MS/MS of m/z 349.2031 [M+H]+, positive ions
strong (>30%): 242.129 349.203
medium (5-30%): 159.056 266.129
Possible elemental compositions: C21H24N4O (+2.3 ppm), C13H25F5N4O (+2.8 ppm), C13H28N6O3S (+4.2 ppm), C12H27F3N4O4 (-7.5 ppm); 33 CHNOPSFCl formulas within 10 ppm. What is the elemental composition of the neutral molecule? C21H24N4O. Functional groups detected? amide, aniline nitrogen, benzene ring, pyridine, piperidine, imidazole. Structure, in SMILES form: Cc1ccn2cc(C(=O)N3CCC(Nc4ccccc4C)CC3)nc2c1. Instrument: Bruker timsTOF Pro 2. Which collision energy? 20 eV. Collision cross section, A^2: 190.6.
